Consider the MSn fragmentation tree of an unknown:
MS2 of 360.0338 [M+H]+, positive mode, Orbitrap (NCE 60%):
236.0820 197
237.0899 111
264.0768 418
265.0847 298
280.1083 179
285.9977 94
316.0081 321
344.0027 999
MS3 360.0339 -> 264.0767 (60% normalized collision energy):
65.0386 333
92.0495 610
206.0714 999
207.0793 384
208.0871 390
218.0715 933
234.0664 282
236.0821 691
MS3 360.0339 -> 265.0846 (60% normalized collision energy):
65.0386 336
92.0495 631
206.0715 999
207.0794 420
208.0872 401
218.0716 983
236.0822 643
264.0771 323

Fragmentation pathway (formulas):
C16H15BrN3O2+ -(CH5Br)-> C15H10N3O2+
C16H15BrN3O2+ -(CH4Br)-> C15H11N3O2+
formula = C16H14BrN3O2
smiles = COc1cc2ncnc(Nc3cccc(Br)c3)c2cc1OC
